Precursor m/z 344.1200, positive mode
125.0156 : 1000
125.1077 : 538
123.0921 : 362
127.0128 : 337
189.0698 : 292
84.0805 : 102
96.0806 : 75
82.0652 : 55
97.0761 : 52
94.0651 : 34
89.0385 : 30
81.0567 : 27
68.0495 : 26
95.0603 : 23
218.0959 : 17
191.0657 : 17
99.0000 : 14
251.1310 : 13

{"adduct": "[M+H]+", "candidate_formulas": "C12H17N5O7 (-0.2 ppm), C12H25NO6S2 (+1.1 ppm), C15H22ClN3O2S (+1.7 ppm), C14H22N3O3PS (+2.3 ppm); 71 CHNOPSFCl formulas within 10 ppm", "formula": "C15H22ClN3O2S", "name": "N-[(4-chlorophenyl)methyl]-N-methyl-octahydropyrrolo[1,2-a]pyrazine-2-sulfonamide", "smiles": "CN(Cc1ccc(Cl)cc1)S(=O)(=O)N1CCN2CCCC2C1", "instrument": "Bruker timsTOF Pro 2", "collision_energy": "40 eV", "ccs": "175.2"}
